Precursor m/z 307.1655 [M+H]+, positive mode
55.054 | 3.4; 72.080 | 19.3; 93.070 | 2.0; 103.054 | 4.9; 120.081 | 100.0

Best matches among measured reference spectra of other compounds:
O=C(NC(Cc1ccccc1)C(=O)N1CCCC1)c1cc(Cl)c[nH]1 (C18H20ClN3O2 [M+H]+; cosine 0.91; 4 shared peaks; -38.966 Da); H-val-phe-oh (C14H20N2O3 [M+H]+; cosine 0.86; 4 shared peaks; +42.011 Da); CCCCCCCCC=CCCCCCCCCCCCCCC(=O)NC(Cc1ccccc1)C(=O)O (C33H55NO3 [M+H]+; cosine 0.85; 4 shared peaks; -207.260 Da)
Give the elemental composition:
C16H22N2O4
What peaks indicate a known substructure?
120.081 = phenylalanine immonium, 72.080 = valine immonium
To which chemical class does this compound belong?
Amino acids, peptides, and analogues
Candidate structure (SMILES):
CC(=O)NC(Cc1ccccc1)C(=O)NC(C(=O)O)C(C)C
State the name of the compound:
acetyl-phenylalanylvaline
Instrument:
Orbitrap ID-X
Energy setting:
NCE 60
